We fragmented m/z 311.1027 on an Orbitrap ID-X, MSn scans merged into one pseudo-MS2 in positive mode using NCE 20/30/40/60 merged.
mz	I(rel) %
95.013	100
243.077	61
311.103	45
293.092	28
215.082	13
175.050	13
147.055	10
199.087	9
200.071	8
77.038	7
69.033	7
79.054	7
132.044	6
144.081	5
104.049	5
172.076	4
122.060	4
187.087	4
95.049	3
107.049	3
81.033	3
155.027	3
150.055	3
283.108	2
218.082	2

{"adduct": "[M+H]+", "neutral_mass": "310.0954", "candidate_formulas": "C17H14N2O4 (+0.2 ppm), C11H15N6O3P (+3.5 ppm), C12H23ClN2OS2 (+4.5 ppm); 28 CHNOPSFCl formulas within 5 ppm", "formula": "C17H14N2O4", "precursor_ion": "C17H15N2O4+", "fragments": "293.092 C17H13N2O3+; 243.077 C13H11N2O3+; 95.013 C5H3O2+", "smiles": "Cc1ccc(NC(=O)c2ccco2)cc1NC(=O)c1ccco1"}
